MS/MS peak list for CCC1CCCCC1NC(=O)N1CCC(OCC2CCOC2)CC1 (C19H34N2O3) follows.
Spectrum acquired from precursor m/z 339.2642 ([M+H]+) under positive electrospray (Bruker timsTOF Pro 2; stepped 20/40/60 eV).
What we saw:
strong (>30%): 339.2648 186.1496 84.0819
medium (5-30%): 229.1555 212.1288 110.0609 83.0504
weak (<5%): 237.1969 127.0875
